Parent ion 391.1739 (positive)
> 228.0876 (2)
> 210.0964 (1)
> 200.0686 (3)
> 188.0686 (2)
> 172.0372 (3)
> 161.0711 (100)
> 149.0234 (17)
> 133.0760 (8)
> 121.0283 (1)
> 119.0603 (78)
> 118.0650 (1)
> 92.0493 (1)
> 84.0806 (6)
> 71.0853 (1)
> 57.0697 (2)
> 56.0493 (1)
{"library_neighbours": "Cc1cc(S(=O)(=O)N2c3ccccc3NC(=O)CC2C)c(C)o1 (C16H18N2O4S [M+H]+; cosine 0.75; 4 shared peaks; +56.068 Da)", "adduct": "[M+H]+", "candidate_formulas": "C20H21F3N4O (-0.3 ppm), C16H33Cl2FN2OS (-2.2 ppm), C13H28ClFN4O6 (-3.9 ppm), C16H23N8O2P (-3.9 ppm); 53 CHNOPSFCl formulas within 5 ppm", "formula": "C20H21F3N4O", "fragments": "200.0686 C10H9F3N+; 161.0711 C9H9N2O+; 133.0760 C8H9N2+; 119.0603 C7H7N2+; 84.0806 C5H10N+", "name": "Flibanserin", "smiles": "O=c1[nH]c2ccccc2n1CCN1CCN(c2cccc(C(F)(F)F)c2)CC1", "instrument": "Orbitrap ID-X", "collision_energy": "60% (normalized)"}
